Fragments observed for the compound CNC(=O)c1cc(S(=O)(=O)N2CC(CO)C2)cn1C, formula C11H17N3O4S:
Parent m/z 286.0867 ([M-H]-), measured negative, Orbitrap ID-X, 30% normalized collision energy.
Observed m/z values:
**less abundant [5-30%]** 199.055
**abundant [30-100%]** 144.012 / 229.065
